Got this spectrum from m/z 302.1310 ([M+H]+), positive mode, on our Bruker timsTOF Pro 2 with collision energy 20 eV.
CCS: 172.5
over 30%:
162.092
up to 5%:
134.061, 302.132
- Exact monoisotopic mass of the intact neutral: 301.1227
- Which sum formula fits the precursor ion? C16H17FN3O2+
- Assign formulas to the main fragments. 134.061 C8H8NO+
- Can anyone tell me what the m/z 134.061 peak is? C8H8NO+
- For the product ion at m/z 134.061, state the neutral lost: C8H9FN2O
- What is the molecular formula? C16H16FN3O2
- RDBE: 10
- Does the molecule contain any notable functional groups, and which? amide; pyridine; aryl fluoride
- Identify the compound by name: 5-fluoro-N-[(2R,3S)-2-(pyridin-4-yl)oxan-3-yl]pyridine-3-carboxamide
- Give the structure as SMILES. O=C(NC1CCCOC1c1ccncc1)c1cncc(F)c1
